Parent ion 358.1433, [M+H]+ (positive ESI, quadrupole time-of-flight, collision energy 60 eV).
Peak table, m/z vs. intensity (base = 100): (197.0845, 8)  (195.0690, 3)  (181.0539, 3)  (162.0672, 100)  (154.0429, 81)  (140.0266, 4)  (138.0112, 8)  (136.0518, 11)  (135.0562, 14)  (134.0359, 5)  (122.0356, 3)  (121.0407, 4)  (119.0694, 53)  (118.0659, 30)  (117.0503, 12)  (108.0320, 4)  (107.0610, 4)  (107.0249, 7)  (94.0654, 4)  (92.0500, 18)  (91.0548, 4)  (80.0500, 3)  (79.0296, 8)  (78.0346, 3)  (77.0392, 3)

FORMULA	C18H20ClN5O
SMILES	O=C(Nc1ccc(C2CC2)nn1)N1CCN(c2ccccc2Cl)CC1
